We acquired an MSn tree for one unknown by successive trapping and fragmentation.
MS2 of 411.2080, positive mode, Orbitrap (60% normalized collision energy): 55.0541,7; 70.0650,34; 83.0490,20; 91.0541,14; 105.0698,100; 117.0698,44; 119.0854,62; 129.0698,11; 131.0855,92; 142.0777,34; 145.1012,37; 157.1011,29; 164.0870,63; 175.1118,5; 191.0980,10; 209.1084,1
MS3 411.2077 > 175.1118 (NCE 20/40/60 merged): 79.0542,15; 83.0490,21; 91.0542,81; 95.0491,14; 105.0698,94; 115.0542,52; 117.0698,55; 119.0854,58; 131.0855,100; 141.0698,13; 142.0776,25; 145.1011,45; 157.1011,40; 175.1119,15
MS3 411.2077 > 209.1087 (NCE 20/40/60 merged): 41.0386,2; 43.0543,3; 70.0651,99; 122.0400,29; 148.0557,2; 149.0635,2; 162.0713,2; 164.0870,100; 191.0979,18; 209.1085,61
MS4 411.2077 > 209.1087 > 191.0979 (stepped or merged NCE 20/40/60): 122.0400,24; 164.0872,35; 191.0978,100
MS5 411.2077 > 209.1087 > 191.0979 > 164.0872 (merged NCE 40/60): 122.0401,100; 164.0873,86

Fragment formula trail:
C24H28FN2O3+ -(C12H13FN2O2)-> C12H15O+
C24H28FN2O3+ -(C13H14O2)-> C11H14FN2O+ -(H2O)-> C11H12FN2+ -(CHN)-> C10H11FN+
Question: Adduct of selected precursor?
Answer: [M+H]+
Question: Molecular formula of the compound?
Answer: C24H27FN2O3
Question: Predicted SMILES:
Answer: Cc1ccccc1C1(C(=O)NC2CCCN(c3ccccc3F)C2=O)CCOCC1
Question: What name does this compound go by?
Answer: N-[1-(2-fluorophenyl)-2-oxopiperidin-3-yl]-4-(2-methylphenyl)oxane-4-carboxamide
